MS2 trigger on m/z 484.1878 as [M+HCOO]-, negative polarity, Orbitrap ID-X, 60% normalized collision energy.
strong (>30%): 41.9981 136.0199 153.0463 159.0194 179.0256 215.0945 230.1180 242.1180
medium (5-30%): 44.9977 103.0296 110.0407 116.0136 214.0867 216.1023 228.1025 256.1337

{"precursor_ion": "C25H27FN3O6-", "formula": "C24H26FN3O4", "rdbe": "13", "smiles": "CC1c2cc3c(cc2C2(CCCC2)CN1C(=O)Nc1ccc(F)c(C(N)=O)c1)OCCO3"}
